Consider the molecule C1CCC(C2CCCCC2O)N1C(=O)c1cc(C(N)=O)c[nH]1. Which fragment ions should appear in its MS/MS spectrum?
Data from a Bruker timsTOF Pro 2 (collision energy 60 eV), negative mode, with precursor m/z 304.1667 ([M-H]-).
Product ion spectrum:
strong (>30%): 108.033
medium (5-30%): 66.036 91.029 109.041 136.028
Ion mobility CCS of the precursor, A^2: 184.1
